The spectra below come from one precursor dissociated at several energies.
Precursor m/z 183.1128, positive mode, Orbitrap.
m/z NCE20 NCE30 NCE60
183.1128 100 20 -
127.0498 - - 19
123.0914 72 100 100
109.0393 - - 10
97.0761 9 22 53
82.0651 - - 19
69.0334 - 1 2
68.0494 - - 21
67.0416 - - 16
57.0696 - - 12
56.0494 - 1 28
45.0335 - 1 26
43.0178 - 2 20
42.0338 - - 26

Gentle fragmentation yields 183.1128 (C9H15N2O2+) as the main ion, while stronger fragmentation makes 123.0914 (C7H11N2+) the main ion.
ADDUCT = [M+H]+
FRAGMENTS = 123.0914 C7H11N2+; 97.0761 C5H9N2+; 57.0696 C4H9+; 45.0335 C2H5O+; 43.0178 C2H3O+
FORMULA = C9H14N2O2
SMILES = OC(=O)CC(C)c1c(C)n[nH]c1C
